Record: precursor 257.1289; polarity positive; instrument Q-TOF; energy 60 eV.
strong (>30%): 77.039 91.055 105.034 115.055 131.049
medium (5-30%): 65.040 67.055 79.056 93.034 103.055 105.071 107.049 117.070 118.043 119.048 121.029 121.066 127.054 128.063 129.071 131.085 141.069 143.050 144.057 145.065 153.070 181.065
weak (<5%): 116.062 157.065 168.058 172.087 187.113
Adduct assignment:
[M+H-CH3OH]+
What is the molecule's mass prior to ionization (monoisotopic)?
288.1474
Proposed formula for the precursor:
C15H17N2O2+
Annotated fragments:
144.057 C10H8O+, 131.049 C9H7O+, 115.055 C9H7+, 105.034 C7H5O+, 103.055 C8H7+, 93.034 C6H5O+, 91.055 C7H7+, 77.039 C6H5+
Ion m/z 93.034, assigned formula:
C6H5O+
What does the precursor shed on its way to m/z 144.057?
C5H9N2O
Are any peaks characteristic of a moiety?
77.039 = phenyl
Which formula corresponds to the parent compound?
C16H20N2O3
Unsaturation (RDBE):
8
Q: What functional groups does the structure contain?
methoxy, benzene ring
Assigned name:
2-[3-(2-cyclopentyl-2-methoxyethoxy)phenyl]-1,3,4-oxadiazole
Molecular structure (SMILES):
COC(COc1cccc(-c2nnco2)c1)C1CCCC1
